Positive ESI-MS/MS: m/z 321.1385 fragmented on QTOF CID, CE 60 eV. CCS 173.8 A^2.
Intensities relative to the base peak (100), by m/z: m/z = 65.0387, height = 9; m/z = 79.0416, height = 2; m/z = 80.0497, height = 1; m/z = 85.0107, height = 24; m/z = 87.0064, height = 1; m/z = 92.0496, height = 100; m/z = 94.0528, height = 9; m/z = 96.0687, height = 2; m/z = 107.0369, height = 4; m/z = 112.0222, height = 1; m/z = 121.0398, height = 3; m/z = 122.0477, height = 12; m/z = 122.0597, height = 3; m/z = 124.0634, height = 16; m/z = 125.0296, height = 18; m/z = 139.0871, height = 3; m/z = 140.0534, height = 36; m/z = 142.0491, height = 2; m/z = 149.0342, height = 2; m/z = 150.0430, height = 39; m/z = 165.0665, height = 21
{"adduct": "[M+H]+", "neutral_mass": "320.1307", "precursor_ion": "C15H21N4O2S+", "fragments": "165.0665 C8H9N2O2+, 150.0430 C7H6N2O2+, 140.0534 C7H10NS+, 125.0296 C6H7NS+, 124.0634 C6H8N2O+, 122.0477 C6H6N2O+, 94.0528 C5H6N2+, 92.0496 C6H6N+", "formula": "C15H20N4O2S", "rdbe": "8", "groups": "methoxy, urea, pyridine, thiazole", "smiles": "CCc1nc(C(C)NC(=O)Nc2nc(C)ccc2OC)cs1", "name": "3-[1-(2-ethyl-1,3-thiazol-4-yl)ethyl]-1-(3-methoxy-6-methylpyridin-2-yl)urea"}
